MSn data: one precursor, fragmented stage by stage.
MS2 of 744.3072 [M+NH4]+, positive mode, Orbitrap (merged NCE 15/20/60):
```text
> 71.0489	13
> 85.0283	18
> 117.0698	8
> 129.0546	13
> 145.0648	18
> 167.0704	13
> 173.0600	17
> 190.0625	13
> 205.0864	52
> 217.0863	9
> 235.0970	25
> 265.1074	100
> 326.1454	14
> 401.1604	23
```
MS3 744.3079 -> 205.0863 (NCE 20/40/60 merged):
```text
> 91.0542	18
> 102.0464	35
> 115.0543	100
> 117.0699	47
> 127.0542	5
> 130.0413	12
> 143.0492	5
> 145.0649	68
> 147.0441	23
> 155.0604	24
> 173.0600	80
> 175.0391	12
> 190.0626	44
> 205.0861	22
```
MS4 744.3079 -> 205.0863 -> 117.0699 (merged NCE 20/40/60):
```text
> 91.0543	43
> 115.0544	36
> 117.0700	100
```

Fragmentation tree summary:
C34H50NO17+ -(C22H37NO14)-> C12H13O3+
FORMULA	C34H46O17
CLASS	Lignans, neolignans and related compounds > Lignan glycosides
SMILES	COc1cc(C2OCC3C(c4cc(OC)c(OC5OC(CO)C(O)C(O)C5OC5OC(C)C(O)C(O)C5O)c(OC)c4)OCC23)cc(OC)c1O
